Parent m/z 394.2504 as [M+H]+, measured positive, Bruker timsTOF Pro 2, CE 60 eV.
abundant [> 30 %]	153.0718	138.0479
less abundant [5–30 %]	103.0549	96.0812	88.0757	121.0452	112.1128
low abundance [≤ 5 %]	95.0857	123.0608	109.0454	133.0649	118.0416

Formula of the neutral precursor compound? C21H32FN3O3. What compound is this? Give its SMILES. CCC1(N2CCOCC2)CCN(C(=O)NC(C)c2ccc(OC)c(F)c2)CC1.
